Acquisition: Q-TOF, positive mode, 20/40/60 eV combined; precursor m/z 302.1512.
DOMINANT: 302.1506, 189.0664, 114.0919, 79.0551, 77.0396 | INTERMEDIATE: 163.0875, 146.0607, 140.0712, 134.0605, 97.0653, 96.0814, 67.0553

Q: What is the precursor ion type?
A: [M+H]+
Q: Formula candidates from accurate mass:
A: C16H19N3O3 (+4.3 ppm), C11H25F2N3S2 (-6.2 ppm), C10H20N7O2P (+7.7 ppm), C13H20F5NO (-8.6 ppm); 29 CHNOPSFCl formulas within 10 ppm
Q: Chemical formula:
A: C16H19N3O3
Q: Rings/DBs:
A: 9
Q: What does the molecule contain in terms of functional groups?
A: alcohol, urea, benzene ring, piperidine, pyrrolidine
Q: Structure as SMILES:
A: O=C(NCCc1noc2ccccc12)N1CC2C(CO)C2C1
Q: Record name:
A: (1R,5S,6R)-N-[2-(1,2-benzoxazol-3-yl)ethyl]-6-(hydroxymethyl)-3-azabicyclo[3.1.0]hexane-3-carboxamide
